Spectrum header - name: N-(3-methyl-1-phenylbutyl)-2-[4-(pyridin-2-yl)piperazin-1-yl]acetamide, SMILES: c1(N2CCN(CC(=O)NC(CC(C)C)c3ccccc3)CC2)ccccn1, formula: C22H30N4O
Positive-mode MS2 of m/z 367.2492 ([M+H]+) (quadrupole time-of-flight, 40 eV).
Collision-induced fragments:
121.076 , 100 C7H9N2+
91.055 , 81 C7H7+
147.092 , 43 C9H11N2+
176.119 , 29 C10H14N3+
105.070 , 29 C8H9+
95.061 , 5 C5H7N2+
82.066 , 5 C5H8N+
78.034 , 4 C5H4N+
119.061 , 3 C7H7N2+
145.076 , 3 C9H9N2+
161.094 , 2
CCS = 197.5
